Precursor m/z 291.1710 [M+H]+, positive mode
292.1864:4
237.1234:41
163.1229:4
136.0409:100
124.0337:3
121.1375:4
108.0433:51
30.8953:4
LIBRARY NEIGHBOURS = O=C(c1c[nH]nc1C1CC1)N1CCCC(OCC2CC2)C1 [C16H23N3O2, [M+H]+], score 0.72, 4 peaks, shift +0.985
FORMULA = C16H22N2O3
SMILES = C1CC1COC1CCCN(C(=O)c2cc(C)nc(O)c2)C1
INSTRUMENT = Bruker timsTOF Pro 2
COLLISION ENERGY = 40 eV
CCS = 245.0
